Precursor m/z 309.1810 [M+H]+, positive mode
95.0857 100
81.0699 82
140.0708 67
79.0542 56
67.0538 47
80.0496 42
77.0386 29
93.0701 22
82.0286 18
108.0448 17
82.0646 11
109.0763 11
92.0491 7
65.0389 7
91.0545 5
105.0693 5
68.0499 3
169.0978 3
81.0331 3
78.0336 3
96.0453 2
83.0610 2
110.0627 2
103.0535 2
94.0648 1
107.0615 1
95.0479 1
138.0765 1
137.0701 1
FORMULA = C16H24N2O4
SMILES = C(=O)(CC1CCCCC1O)N1CC(c2cc(COC)on2)C1
INSTRUMENT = Bruker timsTOF Pro 2
COLLISION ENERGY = 60 eV
CCS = 180.0
